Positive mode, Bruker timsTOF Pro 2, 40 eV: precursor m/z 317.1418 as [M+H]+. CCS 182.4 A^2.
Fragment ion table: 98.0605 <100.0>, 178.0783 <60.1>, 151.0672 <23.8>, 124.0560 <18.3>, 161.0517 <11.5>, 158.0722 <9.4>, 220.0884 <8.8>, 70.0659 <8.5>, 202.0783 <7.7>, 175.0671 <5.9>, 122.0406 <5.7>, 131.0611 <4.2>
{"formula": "C16H17FN4O2", "smiles": "c1ccc(-n2cc(NC(=O)CC3CCCC(=O)N3)cn2)c(F)c1"}
